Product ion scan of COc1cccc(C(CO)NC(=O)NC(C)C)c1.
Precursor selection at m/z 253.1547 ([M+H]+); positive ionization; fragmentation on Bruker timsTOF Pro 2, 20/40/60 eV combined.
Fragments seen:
intense (above 30% of base peak): 91.055, 151.076
moderate (5-30%): 77.039, 90.047, 103.087, 108.058, 118.042, 119.050, 121.065, 123.081, 133.066, 150.092
